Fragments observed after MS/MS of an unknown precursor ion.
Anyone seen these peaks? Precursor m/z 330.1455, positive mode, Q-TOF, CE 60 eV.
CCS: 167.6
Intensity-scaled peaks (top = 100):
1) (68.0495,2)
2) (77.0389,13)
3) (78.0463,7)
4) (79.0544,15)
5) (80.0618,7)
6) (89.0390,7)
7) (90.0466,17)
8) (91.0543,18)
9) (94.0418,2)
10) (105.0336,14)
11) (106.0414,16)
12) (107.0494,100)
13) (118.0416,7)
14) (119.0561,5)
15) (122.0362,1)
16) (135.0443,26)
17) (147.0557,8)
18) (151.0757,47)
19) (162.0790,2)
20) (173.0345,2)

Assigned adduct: [M+H]+. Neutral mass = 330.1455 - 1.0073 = 329.1382 Da.
Formula: C17H19N3O4, +2.0 ppm, RDBE 10 (one of 46 candidates at 10 ppm).
Major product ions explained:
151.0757 C9H11O2+, loss of C8H9N3O2
135.0443 C8H7O2+, loss of C9H13N3O2
107.0494 C7H7O+, loss of C10H13N3O3; hydroxybenzyl
105.0336 C7H5O+, loss of C10H15N3O3
91.0543 C7H7+, loss of C10H13N3O4; benzyl/tropylium
90.0466 C7H6+, loss of C10H14N3O4
79.0544 C6H7+, loss of C11H13N3O4
Explained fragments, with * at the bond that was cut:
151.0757 *Cc1ccc(OC)c(OC)c1
135.0443 *c1ccc(OC)c(OC)c1
We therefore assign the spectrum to COc1ccc(Cc2noc(Cc3c(C)noc3C)n2)cc1OC, a compound of formula C17H19N3O4.
